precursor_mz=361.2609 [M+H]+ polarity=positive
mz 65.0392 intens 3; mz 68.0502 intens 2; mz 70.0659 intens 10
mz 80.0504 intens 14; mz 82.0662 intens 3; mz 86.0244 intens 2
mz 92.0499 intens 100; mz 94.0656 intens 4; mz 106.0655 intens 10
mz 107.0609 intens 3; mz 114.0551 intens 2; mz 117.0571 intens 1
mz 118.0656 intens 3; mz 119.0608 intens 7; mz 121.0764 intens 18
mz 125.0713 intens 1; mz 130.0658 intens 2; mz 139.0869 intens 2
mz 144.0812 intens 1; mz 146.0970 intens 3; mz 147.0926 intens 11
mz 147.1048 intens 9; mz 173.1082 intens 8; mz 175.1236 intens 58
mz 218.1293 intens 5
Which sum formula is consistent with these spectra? C20H32N4O2
Key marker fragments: 70.0659 = pyrrolinium (proline/pyrrolidine immonium)
SMILES: CC(C)COC1CCN(C(=O)NC2CCN(Cc3ccncc3)CC2)C1
MS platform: Bruker timsTOF Pro 2
Collision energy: 60 eV
Collision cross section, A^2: 193.6
